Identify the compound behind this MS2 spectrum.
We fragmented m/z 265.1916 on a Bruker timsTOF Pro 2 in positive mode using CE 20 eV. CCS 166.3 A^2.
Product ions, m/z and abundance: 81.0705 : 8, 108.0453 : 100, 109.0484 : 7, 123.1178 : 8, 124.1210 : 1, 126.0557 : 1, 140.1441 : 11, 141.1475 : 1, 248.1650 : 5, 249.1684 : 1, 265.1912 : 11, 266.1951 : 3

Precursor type [M+H]+; M(neutral) = 265.1916 - 1.0073 = 264.1843 Da.
Note: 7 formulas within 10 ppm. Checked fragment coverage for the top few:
C15H24N2O2 +2.1 ppm, 91%
C12H25FN2O3 -2.3 ppm, 11%
C10H25ClN6 +5.3 ppm, 80%
Top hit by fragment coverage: C15H24N2O2 [+2.1 ppm, RDBE 5]
Subformula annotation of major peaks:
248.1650 C15H22NO2+, loss of ammonia (H3N)
140.1441 C9H18N+, loss of C6H7NO2
123.1178 C9H15+, loss of C6H10N2O2
108.0453 C6H6NO+, loss of C9H19NO
81.0705 C6H9+, loss of C9H16N2O2
Bond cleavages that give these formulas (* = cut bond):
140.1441 *CC(CC1CCCCC1)N*
123.1178 *CC(*)CC1CCCCC1
108.0453 *C(=O)c1cccn1C
81.0705 *C1CCCCC1
ID: Cn1cccc1C(=O)NC(CO)CC1CCCCC1  FORMULA: C15H24N2O2
